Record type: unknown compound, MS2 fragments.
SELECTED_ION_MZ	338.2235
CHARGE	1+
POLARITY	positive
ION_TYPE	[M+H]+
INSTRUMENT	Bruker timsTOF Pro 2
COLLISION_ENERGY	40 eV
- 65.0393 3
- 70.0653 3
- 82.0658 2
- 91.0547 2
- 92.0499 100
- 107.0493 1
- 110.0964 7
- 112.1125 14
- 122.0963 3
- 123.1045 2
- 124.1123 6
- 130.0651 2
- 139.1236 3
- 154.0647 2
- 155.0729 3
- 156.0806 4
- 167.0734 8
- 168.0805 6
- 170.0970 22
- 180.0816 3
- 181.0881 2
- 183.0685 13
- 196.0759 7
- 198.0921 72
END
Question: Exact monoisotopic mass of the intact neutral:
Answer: 337.2154
Question: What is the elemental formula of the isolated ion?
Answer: C21H28N3O+
Question: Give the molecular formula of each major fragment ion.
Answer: 198.0921 C13H12NO+; 183.0685 C12H9NO+; 170.0970 C12H12N+; 112.1125 C7H14N+; 92.0499 C6H6N+
Question: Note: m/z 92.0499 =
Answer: C6H6N+
Question: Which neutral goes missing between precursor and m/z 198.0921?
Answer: C8H16N2
Question: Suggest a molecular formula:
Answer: C21H27N3O
Question: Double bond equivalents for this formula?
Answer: 10
Question: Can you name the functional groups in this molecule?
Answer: secondary amine, tertiary amine, benzene ring, pyridine, pyrrolidine
Question: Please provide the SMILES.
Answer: c1cncc(COc2ccccc2CNCC2CCN(C3CC3)C2)c1
